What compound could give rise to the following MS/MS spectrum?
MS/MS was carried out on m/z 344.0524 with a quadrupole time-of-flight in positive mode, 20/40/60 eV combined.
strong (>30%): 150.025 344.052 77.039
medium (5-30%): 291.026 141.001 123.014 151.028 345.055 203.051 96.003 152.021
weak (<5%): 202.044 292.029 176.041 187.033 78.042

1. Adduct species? [M+H]+
2. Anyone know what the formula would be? C16H13N3O2S2
3. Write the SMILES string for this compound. N#CCCN(c1nc2ccccc2s1)S(=O)(=O)c1ccccc1
